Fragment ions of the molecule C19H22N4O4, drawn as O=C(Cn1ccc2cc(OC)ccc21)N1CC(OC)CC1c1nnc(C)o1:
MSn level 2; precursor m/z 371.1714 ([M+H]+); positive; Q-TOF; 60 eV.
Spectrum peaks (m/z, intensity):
strong (>30%): 117.058 [C8H7N+] 145.053 160.076 [C10H10NO+]
weak (<5%): 89.039 90.047
